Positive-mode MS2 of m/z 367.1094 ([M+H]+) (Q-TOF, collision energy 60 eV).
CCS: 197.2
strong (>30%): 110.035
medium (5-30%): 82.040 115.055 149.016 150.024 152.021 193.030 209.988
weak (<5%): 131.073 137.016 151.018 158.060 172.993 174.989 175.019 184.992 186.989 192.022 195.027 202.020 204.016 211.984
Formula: C17H20Cl2N4O
Smiles: CC(C)(C)n1cc(NC(=O)N2CCc3c(Cl)cc(Cl)cc3C2)cn1
